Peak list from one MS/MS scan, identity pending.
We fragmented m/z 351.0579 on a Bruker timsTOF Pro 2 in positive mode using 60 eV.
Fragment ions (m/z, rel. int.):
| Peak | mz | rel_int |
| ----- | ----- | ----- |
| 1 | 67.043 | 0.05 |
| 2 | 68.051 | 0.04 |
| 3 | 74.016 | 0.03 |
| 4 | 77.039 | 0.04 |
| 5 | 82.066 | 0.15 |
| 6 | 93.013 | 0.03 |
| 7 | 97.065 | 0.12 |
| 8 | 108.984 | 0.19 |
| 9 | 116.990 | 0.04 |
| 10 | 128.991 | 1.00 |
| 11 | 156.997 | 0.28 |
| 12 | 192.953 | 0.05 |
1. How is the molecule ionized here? [M+H]+
2. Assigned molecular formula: C13H16ClFN2O4S
3. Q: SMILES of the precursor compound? NC(=O)C1(CNS(=O)(=O)c2cc(Cl)ccc2F)CCOCC1
4. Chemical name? 4-[(5-chloro-2-fluorobenzenesulfonamido)methyl]oxane-4-carboxamide
